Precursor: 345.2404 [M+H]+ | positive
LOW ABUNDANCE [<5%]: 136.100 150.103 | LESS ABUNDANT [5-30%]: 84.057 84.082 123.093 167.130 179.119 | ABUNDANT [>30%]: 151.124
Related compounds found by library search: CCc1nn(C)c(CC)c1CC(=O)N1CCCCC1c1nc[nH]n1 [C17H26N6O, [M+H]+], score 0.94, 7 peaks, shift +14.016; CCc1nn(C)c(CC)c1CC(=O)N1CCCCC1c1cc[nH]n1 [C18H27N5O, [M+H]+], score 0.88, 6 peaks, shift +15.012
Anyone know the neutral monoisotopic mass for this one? 344.2325
Predicted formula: C18H28N6O
What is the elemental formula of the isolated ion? C18H29N6O+
Write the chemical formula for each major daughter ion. 179.119 C10H15N2O+, 167.130 C8H15N4+, 151.124 C9H15N2+, 84.082 C5H10N+, 84.057 C3H6N3+
Do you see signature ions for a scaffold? 84.082 = tetrahydropyridinium (piperidine type)
Degrees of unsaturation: 8
Enter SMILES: CCc1nn(C)c(CC)c1CC(=O)N1CCCCC1c1n[nH]c(C)n1
What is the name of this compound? 2-(3,5-diethyl-1-methyl-1H-pyrazol-4-yl)-1-[2-(5-methyl-1H-1,2,4-triazol-3-yl)piperidin-1-yl]ethan-1-one
Which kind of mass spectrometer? Bruker timsTOF Pro 2
CE: 40 eV
CCS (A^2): 188.7
